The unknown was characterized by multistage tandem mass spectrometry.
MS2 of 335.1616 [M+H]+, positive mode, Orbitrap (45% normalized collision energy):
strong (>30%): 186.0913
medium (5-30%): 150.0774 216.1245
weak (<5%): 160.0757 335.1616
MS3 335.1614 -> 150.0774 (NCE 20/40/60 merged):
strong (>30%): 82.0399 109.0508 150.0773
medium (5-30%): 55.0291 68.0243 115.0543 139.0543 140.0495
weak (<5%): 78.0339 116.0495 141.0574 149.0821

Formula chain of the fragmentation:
C18H19N6O+ -(C12H11NO)-> C6H8N5+
1. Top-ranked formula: C18H18N6O
2. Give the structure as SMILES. Cc1nnc2c(N3CCCC(c4nc5ccccc5o4)C3)nccn12
